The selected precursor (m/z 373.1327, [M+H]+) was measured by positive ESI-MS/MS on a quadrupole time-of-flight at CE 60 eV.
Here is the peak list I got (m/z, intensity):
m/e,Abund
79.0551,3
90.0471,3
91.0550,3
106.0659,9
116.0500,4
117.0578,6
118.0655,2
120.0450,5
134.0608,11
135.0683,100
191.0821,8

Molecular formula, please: C20H21ClN2O3. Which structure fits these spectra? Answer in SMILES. O=C(c1cc(C2CC2)[nH]c(=O)c1)N1CCC(Oc2ccccc2Cl)CC1.
